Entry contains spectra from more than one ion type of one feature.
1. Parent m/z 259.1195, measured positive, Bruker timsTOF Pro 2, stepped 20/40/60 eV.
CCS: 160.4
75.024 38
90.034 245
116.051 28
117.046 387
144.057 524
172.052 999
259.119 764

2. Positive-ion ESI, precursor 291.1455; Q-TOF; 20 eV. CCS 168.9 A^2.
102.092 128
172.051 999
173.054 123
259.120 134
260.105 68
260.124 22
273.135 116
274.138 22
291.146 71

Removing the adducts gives 290.1384 from 259.1195 as [M+H-CH3OH]+; 290.1382 from 291.1455 as [M+H]+.
1. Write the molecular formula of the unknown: C14H18N4O3
2. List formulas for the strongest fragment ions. from the [M+H-CH3OH]+ precursor, 172.052 C9H6N3O+; 144.057 C8H6N3+; 90.034 C6H4N+; 75.024 C6H3+
3. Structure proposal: COCC(O)CN(C)C(=O)c1ccc(-c2ncn[nH]2)cc1
